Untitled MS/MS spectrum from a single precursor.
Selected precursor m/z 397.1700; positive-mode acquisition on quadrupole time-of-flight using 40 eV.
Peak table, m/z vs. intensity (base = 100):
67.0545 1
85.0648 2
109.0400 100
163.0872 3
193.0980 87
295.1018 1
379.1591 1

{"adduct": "[M+H]+", "fragments": "193.0980 C10H13N2O2+, 109.0400 C5H5N2O+", "formula": "C21H24N4O2S", "smiles": "Cc1ccc(-c2nc(NC(=O)c3cnn(C4CCOCC4)c3C)sc2C)cc1", "name": "5-methyl-N-[5-methyl-4-(4-methylphenyl)-1,3-thiazol-2-yl]-1-(oxan-4-yl)-1H-pyrazole-4-carboxamide"}
